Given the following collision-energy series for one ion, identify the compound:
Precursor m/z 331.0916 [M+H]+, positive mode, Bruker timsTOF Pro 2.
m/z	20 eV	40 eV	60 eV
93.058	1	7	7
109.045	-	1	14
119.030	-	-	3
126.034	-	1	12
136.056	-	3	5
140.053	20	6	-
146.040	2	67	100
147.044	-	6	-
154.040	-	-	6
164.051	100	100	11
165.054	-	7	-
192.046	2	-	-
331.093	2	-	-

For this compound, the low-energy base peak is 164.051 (C9H7FNO+) and the high-energy base peak is 146.040 (C9H5FN+).
Major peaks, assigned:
164.051 C9H7FNO+, 146.040 C9H5FN+, 126.034 C9H4N+, 109.045 C7H6F+
Write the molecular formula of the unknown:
C17H15FN2O2S
SMILES:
CSc1ccccc1NC(=O)C1CC(=O)Nc2cc(F)ccc21
Identity:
7-fluoro-N-[2-(methylsulfanyl)phenyl]-2-oxo-1,2,3,4-tetrahydroquinoline-4-carboxamide
